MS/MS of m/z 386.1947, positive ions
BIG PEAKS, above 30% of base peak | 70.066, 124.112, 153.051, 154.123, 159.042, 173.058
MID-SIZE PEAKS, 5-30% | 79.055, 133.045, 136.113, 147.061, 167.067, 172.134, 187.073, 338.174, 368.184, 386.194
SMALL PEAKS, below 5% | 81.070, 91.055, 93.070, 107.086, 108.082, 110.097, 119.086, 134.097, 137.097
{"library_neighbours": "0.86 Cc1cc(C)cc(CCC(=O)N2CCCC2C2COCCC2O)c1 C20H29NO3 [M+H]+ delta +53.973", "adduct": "[M+H]+", "formula": "C20H26F3NO3", "diagnostic_ions": "70.066 = pyrrolinium (proline/pyrrolidine immonium)", "smiles": "c1(C(C)CC(=O)N2CCCC2C2COCCC2O)ccccc1C(F)(F)F", "instrument": "Bruker timsTOF Pro 2", "collision_energy": "40 eV", "ccs": "180.7"}
